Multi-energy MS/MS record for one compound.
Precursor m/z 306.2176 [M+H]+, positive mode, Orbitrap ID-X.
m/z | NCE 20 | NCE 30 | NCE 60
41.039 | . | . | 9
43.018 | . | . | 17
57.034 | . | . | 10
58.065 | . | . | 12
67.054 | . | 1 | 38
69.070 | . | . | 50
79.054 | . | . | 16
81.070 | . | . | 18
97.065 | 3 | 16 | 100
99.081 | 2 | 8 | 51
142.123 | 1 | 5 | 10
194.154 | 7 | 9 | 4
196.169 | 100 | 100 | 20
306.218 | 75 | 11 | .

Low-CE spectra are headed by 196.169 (C12H22NO+); high-CE spectra are headed by 97.065 (C6H9O+).
Q: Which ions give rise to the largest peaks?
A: 196.169 C12H22NO+, 142.123 C8H16NO+, 99.081 C6H11O+, 97.065 C6H9O+, 81.070 C6H9+, 79.054 C6H7+, 69.070 C5H9+, 67.054 C5H7+
Q: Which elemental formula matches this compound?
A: C17H27N3O2
Q: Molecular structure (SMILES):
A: Cc1cnc(OCC2CCCN(CC3CCOCC3)C2)nc1
